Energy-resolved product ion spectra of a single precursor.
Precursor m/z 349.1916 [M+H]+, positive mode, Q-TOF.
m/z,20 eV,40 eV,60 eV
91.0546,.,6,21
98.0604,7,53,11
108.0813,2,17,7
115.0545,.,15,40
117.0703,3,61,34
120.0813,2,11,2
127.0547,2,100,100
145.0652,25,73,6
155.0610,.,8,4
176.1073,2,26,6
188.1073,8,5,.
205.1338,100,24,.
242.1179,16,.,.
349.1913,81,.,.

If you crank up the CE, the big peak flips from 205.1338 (C12H17N2O+) to 127.0547 (C10H7+).
Elemental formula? C22H24N2O2
Resolved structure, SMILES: CN(C(=O)C1CCN(C(=O)C2CC2c2ccccc2)C1)c1ccccc1
Proper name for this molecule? N-methyl-N-phenyl-1-(2-phenylcyclopropanecarbonyl)pyrrolidine-3-carboxamide
